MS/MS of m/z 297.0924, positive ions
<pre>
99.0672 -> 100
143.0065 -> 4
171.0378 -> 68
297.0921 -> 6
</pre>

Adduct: [M+H]+
Formula: C13H14ClFN4O
Rdbe: 8
Smiles: c1(F)cc(Cl)ccc1C(C)(C)C(=O)Nc1n[nH]c(C)n1
Name: 2-(4-chloro-2-fluorophenyl)-2-methyl-N-(5-methyl-1H-1,2,4-triazol-3-yl)propanamide
Instrument: Bruker timsTOF Pro 2
Collision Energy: 20 eV
